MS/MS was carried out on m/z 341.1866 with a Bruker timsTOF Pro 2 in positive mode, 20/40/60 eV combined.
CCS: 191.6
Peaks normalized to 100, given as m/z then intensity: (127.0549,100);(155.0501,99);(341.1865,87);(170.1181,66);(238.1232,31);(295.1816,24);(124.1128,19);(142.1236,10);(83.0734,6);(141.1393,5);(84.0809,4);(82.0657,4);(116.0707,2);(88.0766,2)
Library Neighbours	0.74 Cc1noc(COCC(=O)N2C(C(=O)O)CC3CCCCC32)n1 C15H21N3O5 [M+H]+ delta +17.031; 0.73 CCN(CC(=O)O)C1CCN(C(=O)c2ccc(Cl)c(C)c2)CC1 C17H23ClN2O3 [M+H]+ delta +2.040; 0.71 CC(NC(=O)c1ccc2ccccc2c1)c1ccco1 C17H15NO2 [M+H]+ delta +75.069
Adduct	[M+H]+
Neutral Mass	340.1787
Formula	C20H24N2O3
Neutral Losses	CH2O2 (formic acid (or H2O + CO)) to 295.1816
Diagnostic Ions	84.0809 = tetrahydropyridinium (piperidine type)
Smiles	CCC(C(=O)O)N1CCCC(NC(=O)c2ccc3ccccc3c2)C1
